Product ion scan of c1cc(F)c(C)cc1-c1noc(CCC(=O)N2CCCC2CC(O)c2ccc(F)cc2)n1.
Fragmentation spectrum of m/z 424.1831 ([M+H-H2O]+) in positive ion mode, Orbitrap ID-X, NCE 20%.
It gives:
(70.0648 7) <C4H8N+>,
(109.0446 3) <C7H6F+>,
(175.0916 6) <C12H12F+>,
(205.0771 10) <C11H10FN2O+>,
(233.0720 100) <C12H10FN2O2+>,
(274.1240 10),
(424.1823 2) <C24H24F2N3O2+>
